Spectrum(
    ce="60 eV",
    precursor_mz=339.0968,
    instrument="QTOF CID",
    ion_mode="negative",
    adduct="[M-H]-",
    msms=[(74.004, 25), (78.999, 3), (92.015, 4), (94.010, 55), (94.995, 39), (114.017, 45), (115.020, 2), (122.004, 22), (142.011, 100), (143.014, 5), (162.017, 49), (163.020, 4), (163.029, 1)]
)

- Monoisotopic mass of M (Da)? 340.1035
- Possible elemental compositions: C16H15F3N2O3 (+1.8 ppm), C8H20ClF3N6OS (-5.6 ppm), C11H18F2N4O4S (+7.0 ppm), C15H23Cl2FO3 (+9.6 ppm); 86 CHNOPSFCl formulas within 10 ppm
- Determine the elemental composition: C16H15F3N2O3
- Elemental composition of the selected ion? C16H14F3N2O3-
- Major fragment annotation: 162.017 C6H3F3NO-, 142.011 C6H2F2NO-, 122.004 C6HFNO-, 74.004 C5N-
- Structure, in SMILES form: COCc1ccc(CNC(=O)c2ccc(C(F)(F)F)c(=O)[nH]2)cc1
